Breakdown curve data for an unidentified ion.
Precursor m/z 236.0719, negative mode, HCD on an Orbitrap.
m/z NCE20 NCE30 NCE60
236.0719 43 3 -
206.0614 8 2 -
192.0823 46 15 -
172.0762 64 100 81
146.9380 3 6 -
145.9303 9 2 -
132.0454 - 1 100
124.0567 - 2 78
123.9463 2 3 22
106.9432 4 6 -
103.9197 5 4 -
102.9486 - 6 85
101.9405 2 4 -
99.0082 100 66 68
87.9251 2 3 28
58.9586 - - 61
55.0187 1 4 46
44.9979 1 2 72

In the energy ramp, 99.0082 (C4H3O3-) starts as the base peak and 132.0454 (C8H6NO-) ends as it.
Adduct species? [M-H]-
Which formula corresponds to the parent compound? C12H12FNO3
Suggested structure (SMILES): Cc1ccc(N2CC(C(=O)O)CC2=O)c(F)c1
